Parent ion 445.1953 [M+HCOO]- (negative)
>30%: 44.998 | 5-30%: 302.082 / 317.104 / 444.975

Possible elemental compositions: C18H24N8O3 (-0.1 ppm), C19H38Cl2O2S (+0.4 ppm), C21H31F2O3P (-2.0 ppm), C20H33ClN2O2S (+4.9 ppm); 45 CHNOPSFCl formulas within 5 ppm
Which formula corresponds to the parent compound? C18H24N8O3
Which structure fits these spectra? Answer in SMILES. Cn1c(=O)c2c(ncn2CC(O)CN2CCN(c3ncccn3)CC2)n(C)c1=O
MS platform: Orbitrap ID-X
Energy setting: stepped or merged NCE 15/20/60
